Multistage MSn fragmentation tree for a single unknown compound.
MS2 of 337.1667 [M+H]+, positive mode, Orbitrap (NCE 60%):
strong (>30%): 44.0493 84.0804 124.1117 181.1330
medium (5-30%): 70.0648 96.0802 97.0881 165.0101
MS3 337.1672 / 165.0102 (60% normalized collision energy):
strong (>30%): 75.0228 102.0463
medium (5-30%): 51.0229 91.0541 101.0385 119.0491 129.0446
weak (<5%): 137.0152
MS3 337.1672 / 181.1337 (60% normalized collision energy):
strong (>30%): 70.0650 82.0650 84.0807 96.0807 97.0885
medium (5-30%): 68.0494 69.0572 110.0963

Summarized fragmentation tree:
C18H26ClN2O2+, minus C9H20N2O gives C9H6ClO+
C18H26ClN2O2+, minus C8H9ClO gives C10H17N2O+
{"formula": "C18H25ClN2O2", "smiles": "CN1CCCC1C1CCCN1C(=O)CC(O)c1ccc(Cl)cc1"}
